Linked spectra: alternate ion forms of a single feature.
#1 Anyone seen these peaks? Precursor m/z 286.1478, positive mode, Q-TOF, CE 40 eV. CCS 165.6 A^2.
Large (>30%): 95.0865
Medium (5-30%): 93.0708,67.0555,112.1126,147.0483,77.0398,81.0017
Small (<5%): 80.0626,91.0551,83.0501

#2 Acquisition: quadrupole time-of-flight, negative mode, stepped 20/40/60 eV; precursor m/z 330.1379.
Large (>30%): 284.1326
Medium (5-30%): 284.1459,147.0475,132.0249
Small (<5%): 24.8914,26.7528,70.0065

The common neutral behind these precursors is 285.1405 from 286.1478 as [M+H]+, 285.1397 from 330.1379 as [M+HCOO]-.
Question: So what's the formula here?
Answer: C14H23NO3S
Question: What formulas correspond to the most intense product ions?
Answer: from the [M+H]+ precursor, 147.0483 C6H11O2S+, 112.1126 C7H14N+, 95.0865 C7H11+, 93.0708 C7H9+, 67.0555 C5H7+
Question: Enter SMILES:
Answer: CS(=O)(=O)CC1(CC(=O)NC(C2CC2)C2CC2)CC1
